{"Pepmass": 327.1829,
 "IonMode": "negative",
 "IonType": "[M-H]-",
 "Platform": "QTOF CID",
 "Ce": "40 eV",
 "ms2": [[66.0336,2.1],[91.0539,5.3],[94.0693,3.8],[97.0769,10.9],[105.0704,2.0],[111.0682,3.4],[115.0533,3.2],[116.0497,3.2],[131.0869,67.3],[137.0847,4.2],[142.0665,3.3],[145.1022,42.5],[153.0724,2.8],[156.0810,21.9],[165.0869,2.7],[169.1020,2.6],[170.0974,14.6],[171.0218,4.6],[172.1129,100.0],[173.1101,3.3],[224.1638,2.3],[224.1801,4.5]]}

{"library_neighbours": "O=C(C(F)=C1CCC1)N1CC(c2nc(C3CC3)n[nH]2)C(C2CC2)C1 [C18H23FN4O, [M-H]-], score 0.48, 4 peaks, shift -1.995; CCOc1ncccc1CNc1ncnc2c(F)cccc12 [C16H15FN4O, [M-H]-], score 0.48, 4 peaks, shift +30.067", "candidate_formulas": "C18H24N4O2 (+0.8 ppm), C11H24N10S (-1.3 ppm), C12H30Cl2N6 (-2.2 ppm), C15H25FN4O3 (-2.7 ppm), C13H25ClN8 (+3.4 ppm); 30 CHNOPSFCl formulas within 10 ppm", "formula": "C18H24N4O2", "name": "2-(4-{2-[2-methyl-4-(2-methylphenyl)pyrrolidin-1-yl]ethyl}-1H-1,2,3-triazol-1-yl)acetic acid", "smiles": "Cc1ccccc1C1CC(C)N(CCc2cn(CC(=O)O)nn2)C1"}
